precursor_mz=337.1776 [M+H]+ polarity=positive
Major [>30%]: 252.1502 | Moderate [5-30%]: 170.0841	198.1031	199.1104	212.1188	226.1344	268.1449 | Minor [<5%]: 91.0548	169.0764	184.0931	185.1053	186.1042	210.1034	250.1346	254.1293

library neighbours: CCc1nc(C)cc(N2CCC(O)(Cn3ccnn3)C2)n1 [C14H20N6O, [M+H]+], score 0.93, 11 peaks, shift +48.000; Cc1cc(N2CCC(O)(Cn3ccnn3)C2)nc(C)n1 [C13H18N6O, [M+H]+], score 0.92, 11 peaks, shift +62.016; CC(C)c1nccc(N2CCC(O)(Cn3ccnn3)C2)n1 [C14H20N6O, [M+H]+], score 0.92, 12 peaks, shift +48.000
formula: C18H20N6O
fragments: 268.1449 C16H18N3O+, 252.1502 C16H18N3+, 212.1188 C13H14N3+, 198.1031 C12H12N3+, 170.0841 C11H10N2+
smiles: OC1(Cn2ccnn2)CCN(c2ccnc(Cc3ccccc3)n2)C1
instrument: Bruker timsTOF Pro 2
collision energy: 40 eV
ccs: 184.6
